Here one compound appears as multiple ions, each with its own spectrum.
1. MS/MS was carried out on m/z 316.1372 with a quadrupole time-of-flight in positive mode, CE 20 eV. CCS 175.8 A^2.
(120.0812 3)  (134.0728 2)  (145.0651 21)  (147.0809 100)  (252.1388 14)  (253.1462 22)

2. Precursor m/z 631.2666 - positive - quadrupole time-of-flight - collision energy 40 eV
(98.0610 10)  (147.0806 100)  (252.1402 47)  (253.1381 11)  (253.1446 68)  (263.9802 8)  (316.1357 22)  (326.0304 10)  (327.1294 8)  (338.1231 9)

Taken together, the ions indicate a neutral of 315.1299 from 316.1372 as [M+H]+; 315.1297 from 631.2666 as [2M+H]+.
FORMULA	C18H21NO2S
FRAGMENTS	from the [2M+H]+ precursor, 316.1357 C18H22NO2S+; 147.0806 C10H11O+
SMILES	c1ccc(NCCc2ccc3c(c2)CCO3)cc1CS(C)=O
